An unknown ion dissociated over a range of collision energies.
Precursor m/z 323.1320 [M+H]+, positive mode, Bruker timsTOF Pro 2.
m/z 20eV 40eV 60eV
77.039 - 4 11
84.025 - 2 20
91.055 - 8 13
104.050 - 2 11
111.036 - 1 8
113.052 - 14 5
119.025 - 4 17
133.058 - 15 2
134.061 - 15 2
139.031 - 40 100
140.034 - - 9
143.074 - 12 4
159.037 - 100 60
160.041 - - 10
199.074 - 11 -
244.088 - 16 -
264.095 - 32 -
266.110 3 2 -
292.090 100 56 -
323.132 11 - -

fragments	292.090 C14H12F2N3O2+; 264.095 C13H12F2N3O+; 244.088 C13H11FN3O+; 159.037 C6H5F2N2O+; 133.058 C5H7F2N2+; 91.055 C7H7+; 77.039 C6H5+
formula	C15H16F2N4O2
name	1-(2,2-difluoroethyl)-N-[2-methyl-5-(methylcarbamoyl)phenyl]-1H-pyrazole-5-carboxamide
smiles	CNC(=O)c1ccc(C)c(NC(=O)c2ccnn2CC(F)F)c1
